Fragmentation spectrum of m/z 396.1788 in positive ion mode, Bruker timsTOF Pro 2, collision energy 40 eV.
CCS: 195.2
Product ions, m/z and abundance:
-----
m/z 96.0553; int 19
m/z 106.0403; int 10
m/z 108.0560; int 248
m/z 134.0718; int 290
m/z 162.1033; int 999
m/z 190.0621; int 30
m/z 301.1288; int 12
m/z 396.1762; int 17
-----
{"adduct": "[M+H]+", "formula": "C19H21N7O3", "groups": "amide, pyridine, piperidine, pyrimidine", "smiles": "Cn1c(=O)c2ccc(C(=O)NC3CCCN(c4ncccn4)C3)nc2n(C)c1=O"}
